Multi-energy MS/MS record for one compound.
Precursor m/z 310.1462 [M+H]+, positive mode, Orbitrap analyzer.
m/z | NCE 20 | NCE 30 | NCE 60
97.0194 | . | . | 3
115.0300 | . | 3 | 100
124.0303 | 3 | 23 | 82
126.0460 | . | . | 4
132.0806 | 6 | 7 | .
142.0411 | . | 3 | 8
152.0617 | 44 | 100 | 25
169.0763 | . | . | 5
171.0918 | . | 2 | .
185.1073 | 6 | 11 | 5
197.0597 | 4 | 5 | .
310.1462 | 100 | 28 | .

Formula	C17H16FN5
Smiles	Fc1cnc(N2CC(n3c(C4CC4)nc4ccccc43)C2)nc1
